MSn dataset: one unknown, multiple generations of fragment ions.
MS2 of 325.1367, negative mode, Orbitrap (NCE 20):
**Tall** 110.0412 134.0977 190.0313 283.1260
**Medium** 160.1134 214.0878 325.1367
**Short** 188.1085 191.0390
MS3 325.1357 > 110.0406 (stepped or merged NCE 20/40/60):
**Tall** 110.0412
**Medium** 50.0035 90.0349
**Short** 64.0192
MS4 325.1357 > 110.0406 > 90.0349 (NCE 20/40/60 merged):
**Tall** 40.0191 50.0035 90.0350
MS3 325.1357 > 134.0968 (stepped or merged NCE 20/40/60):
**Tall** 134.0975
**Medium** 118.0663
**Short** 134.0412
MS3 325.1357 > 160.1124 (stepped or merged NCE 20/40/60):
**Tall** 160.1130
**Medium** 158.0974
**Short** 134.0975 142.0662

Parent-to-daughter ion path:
C19H18FN2O2- -(C13H13NO2)-> C6H5FN- -(FH)-> C6H4N-
C19H18FN2O2- -(C10H6FNO2)-> C9H12N-
C19H18FN2O2- -(C8H4FNO2)-> C11H14N-
adduct	[M-H]-
formula	C19H19FN2O2
smiles	CC(C)c1ccc(NC2CC(=O)N(c3ccc(F)cc3)C2=O)cc1
name	1-(4-fluorophenyl)-3-(4-isopropylanilino)-2,5-pyrrolidinedione
